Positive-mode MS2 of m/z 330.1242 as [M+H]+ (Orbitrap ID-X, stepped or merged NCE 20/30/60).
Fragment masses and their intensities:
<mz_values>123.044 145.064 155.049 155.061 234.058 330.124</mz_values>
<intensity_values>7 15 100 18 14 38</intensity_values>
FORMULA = C20H15N3O2
SMILES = n1[nH]c(=O)c2ccccc2c1CNC(=O)c1ccc2ccccc2c1
